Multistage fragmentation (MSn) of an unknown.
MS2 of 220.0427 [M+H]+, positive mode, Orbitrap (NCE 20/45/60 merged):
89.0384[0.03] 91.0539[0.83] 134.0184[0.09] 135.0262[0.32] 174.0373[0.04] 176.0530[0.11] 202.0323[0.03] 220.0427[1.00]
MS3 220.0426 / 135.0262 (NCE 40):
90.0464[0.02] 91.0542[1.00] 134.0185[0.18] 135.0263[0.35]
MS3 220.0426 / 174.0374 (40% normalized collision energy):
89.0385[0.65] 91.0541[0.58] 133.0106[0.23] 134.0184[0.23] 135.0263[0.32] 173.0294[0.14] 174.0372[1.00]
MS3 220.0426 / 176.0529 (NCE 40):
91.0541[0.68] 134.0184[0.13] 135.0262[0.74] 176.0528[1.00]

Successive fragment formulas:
C11H10NO2S+, minus CH2O2 gives C10H8NS+
C11H10NO2S+, minus CO2 gives C10H10NS+
1. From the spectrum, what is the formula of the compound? C11H9NO2S
2. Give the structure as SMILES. Cc1nc(-c2ccc(C(=O)O)cc2)cs1
